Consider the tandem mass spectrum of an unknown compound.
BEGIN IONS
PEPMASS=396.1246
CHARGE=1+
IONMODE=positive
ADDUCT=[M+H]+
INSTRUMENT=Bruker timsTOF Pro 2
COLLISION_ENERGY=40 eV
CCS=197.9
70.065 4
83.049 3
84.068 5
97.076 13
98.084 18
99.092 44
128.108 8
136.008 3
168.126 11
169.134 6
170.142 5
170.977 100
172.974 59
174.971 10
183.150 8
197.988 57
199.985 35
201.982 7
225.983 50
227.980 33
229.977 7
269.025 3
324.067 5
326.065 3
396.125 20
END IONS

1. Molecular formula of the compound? C19H23Cl2N3O2
2. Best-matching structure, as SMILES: C(c1coc(-c2cc(Cl)cc(Cl)c2)n1)N1CCN(CC2CCOC2)CC1
3. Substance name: 1-{[2-(3,5-dichlorophenyl)-1,3-oxazol-4-yl]methyl}-4-[(oxolan-3-yl)methyl]piperazine
